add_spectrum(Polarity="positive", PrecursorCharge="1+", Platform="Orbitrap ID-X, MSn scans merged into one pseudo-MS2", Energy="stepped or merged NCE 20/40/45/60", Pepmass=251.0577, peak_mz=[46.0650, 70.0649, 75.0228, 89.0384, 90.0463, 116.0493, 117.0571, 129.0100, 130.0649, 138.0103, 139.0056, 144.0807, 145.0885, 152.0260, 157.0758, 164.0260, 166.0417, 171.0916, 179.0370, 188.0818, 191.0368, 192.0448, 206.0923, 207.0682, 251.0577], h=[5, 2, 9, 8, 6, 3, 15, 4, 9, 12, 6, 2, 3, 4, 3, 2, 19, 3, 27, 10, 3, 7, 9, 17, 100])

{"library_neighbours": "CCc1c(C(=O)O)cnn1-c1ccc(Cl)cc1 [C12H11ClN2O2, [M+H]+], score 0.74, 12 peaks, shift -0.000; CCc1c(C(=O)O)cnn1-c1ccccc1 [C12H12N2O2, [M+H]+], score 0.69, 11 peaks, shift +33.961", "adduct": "[M+H]+", "formula": "C12H11ClN2O2", "precursor_ion": "C12H12ClN2O2+", "fragments": "207.0682 C11H12ClN2+; 179.0370 C9H8ClN2+; 75.0228 C6H3+", "groups": "carboxylic acid; benzene ring; pyrazole; aryl chloride", "smiles": "CCc1c(C(=O)O)cnn1-c1ccccc1Cl"}
